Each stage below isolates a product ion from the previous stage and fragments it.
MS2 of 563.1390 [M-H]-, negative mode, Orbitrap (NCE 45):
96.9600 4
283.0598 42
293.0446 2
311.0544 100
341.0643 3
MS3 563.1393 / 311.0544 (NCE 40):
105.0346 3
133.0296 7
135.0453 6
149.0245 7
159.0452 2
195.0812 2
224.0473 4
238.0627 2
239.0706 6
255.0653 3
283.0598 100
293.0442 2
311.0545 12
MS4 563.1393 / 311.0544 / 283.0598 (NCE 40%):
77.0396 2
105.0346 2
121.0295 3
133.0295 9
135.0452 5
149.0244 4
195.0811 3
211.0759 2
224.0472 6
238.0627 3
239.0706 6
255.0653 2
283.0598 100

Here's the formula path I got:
C26H27O14-, minus C9H16O8 gives C17H11O6-, minus CO gives C16H11O5-
Q: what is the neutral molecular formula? C26H28O14
Can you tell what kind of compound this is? Phenylpropanoids and polyketides > Isoflavonoids > Isoflavonoid C-glycosides
Enter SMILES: O=c1c(-c2ccc(O)cc2)coc2c(C3OC(CO)C(O)C(OC4OCC(O)C(O)C4O)C3O)c(O)cc(O)c12
